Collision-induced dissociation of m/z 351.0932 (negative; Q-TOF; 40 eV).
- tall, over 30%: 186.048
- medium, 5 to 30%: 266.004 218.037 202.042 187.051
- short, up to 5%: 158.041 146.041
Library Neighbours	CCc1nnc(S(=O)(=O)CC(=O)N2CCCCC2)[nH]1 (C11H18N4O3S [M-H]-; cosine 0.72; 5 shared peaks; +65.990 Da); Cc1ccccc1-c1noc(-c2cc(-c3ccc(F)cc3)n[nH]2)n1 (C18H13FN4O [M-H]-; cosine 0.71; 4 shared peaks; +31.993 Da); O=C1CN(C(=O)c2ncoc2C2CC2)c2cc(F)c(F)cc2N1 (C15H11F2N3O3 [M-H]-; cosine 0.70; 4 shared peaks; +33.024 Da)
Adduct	[M-H]-
Formula	C15H17FN4O3S
Smiles	O=C(CS(=O)(=O)c1nnc(-c2ccccc2F)[nH]1)N1CCCCC1
